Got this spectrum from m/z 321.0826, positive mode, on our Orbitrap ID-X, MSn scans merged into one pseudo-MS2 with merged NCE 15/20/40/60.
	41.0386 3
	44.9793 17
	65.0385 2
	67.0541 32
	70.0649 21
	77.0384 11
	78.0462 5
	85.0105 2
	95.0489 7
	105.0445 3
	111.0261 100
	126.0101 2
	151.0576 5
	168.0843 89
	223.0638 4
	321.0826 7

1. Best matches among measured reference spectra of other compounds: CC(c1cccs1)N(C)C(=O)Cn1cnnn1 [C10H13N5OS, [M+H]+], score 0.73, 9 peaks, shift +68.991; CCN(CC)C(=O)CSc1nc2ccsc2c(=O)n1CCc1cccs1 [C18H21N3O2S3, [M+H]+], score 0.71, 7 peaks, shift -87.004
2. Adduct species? [M+H]+
3. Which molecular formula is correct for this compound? C16H17ClN2OS
4. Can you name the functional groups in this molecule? urea, benzene ring, thiophene, aryl chloride
5. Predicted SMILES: N(C(=O)N(CCc1cccs1)C1CC1)c1ccccc1Cl
